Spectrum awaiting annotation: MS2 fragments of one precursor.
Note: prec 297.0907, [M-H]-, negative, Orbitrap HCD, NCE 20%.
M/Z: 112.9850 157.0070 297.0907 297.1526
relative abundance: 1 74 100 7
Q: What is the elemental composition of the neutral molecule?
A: C13H18N2O4S
Q: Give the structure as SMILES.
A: O=C(O)C1CCC(CNS(=O)(=O)c2cccnc2)CC1
